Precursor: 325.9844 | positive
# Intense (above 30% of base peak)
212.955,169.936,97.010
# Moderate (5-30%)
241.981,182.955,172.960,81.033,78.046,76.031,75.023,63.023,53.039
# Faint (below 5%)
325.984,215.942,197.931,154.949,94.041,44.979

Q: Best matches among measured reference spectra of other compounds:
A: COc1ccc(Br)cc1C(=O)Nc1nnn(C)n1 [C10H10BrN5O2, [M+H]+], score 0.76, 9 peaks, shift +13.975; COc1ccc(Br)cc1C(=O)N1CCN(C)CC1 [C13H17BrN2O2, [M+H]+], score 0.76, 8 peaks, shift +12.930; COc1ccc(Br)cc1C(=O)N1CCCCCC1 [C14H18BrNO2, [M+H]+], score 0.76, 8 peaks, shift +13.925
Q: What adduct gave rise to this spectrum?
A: [M+H]+
Q: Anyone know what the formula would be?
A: C13H12BrNO2S
Q: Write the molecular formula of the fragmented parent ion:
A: C13H13BrNO2S+
Q: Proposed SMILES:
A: c1(C(=O)NCc2cccs2)cc(Br)ccc1OC
Q: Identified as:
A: 5-bromo-2-methoxy-N-(2-thienylmethyl)benzamide
Q: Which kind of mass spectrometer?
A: Orbitrap ID-X, MSn scans merged into one pseudo-MS2
Q: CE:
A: stepped or merged NCE 15/20/40/60
